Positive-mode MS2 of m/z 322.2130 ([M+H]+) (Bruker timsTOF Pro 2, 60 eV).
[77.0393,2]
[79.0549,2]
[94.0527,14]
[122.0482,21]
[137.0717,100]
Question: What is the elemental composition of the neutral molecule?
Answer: C17H27N3O3
Question: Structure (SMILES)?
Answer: CCOC1CC(O)C12CCN(C(=O)c1cc(C(C)C)[nH]n1)CC2
